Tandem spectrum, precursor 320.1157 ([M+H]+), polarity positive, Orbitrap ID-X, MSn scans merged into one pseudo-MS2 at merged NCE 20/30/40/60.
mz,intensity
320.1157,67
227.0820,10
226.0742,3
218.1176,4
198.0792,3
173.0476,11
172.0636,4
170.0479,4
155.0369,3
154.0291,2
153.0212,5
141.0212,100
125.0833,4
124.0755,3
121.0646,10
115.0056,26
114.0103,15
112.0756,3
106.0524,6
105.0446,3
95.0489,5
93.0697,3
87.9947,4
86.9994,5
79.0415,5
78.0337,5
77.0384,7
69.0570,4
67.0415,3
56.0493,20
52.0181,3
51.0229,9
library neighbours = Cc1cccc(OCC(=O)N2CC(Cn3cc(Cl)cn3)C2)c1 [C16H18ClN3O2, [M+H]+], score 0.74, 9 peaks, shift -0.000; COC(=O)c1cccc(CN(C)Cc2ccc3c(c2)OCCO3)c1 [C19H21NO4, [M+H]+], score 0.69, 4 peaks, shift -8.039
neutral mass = 319.1088
candidate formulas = C13H22Cl2F3N (+0.9 ppm), C16H18ClN3O2 (-1.0 ppm), C9H17F4N5OS (-1.8 ppm); 23 CHNOPSFCl formulas within 5 ppm
formula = C16H18ClN3O2
fragments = 141.0212 C6H6ClN2+, 121.0646 C8H9O+, 115.0056 C4H4ClN2+, 114.0103 C5H5ClN+, 56.0493 C3H6N+
diagnostic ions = 77.0384 = phenyl
smiles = Clc1cnn(CC2CN(C(=O)C(C)Oc3ccccc3)C2)c1
